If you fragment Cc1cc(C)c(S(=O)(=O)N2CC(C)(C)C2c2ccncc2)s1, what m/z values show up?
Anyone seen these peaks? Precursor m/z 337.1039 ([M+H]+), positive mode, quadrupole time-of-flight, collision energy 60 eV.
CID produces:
79.0426 : 1.00 C5H5N+
80.0501 : 0.43 C5H6N+
93.0579 : 0.25 C6H7N+
97.0111 : 0.09 C5H5S+
105.0454 : 0.96 C6H5N2+
106.0657 : 0.13
118.0658 : 0.17 C8H8N+
119.0612 : 0.16 C7H7N2+
120.0817 : 0.23 C8H10N+
134.0973 : 0.24 C9H12N+
145.0766 : 0.11 C9H9N2+
147.0924 : 0.12 C9H11N2+
